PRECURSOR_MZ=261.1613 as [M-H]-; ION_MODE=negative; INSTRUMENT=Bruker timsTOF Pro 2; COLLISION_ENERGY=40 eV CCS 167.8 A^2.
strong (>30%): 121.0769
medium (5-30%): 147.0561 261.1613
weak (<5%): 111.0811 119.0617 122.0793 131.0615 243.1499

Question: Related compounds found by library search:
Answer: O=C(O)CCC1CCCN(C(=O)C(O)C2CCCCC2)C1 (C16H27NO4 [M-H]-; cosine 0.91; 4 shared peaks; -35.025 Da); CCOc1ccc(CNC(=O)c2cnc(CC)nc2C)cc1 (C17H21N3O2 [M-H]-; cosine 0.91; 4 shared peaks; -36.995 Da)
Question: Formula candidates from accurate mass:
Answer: C15H22N2O2 (+1.7 ppm), C13H27O3P (-4.6 ppm), C10H23ClN6 (+5.0 ppm), C14H27ClO2 (-5.3 ppm), C8H19FN8O (+7.6 ppm); 7 CHNOPSFCl formulas within 10 ppm
Question: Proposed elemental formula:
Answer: C15H22N2O2
Question: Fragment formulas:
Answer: 147.0561 C8H7N2O-; 121.0769 C7H9N2-; 111.0811 C7H11O-
Question: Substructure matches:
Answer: amide; pyridine
Question: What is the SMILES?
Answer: CCC1OCCCC1C(=O)Nc1ccc(C)nc1C
